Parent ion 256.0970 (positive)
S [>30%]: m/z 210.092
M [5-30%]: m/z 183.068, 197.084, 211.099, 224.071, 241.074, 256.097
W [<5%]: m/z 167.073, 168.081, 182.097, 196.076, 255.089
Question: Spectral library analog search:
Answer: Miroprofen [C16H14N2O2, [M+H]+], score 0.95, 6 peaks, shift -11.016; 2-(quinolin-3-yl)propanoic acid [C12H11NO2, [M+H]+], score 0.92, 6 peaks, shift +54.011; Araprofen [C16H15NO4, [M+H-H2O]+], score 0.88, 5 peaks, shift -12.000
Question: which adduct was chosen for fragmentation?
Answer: [M+H]+
Question: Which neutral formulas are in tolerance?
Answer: C6H15FN5O3P (+0.3 ppm), C15H13NO3 (+0.7 ppm), C8H13N7OS (-2.0 ppm); 12 CHNOPSFCl formulas within 5 ppm
Question: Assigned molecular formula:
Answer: C15H13NO3
Question: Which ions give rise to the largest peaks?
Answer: 241.074 C14H11NO3+, 224.071 C14H10NO2+, 211.099 C14H13NO+, 210.092 C14H12NO+, 197.084 C13H11NO+, 183.068 C12H9NO+
Question: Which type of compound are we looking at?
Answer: Benzopyrans / 1-benzopyrans
Question: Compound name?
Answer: pranoprofen
Question: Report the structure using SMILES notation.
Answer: C1c2cc(C(C)C(=O)O)ccc2Oc2ncccc21
Question: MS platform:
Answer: Orbitrap ID-X
Question: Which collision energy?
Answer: NCE 60%
